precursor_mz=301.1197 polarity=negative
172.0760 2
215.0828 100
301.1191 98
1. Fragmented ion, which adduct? [M-H]-
2. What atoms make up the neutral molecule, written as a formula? C16H18N2O4
3. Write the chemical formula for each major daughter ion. 215.0828 C12H11N2O2-
4. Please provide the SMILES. COc1ccc2cc(C(=O)NC(C)CC(=O)O)c(C)nc2c1
5. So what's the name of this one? 3-[(7-methoxy-2-methylquinolin-3-yl)formamido]butanoic acid
6. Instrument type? Bruker timsTOF Pro 2
7. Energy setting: 20 eV
8. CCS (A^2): 190.7
